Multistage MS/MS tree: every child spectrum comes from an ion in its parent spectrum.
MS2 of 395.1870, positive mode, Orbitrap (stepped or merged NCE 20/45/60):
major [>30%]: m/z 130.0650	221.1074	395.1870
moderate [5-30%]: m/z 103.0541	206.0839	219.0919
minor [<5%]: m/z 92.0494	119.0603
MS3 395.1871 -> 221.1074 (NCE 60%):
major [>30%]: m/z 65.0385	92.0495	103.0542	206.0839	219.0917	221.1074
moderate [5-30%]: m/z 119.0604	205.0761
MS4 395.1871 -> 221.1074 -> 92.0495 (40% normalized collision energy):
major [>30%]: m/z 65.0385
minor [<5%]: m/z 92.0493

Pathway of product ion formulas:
C25H23N4O+ -(C10H10N2O)-> C15H13N2+
What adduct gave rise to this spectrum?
[M+H]+
Molecular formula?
C25H22N4O
Structure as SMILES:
c1cn(CC(=O)NC(Cc2ccccc2)c2nc3ccccc3[nH]2)c2ccccc12
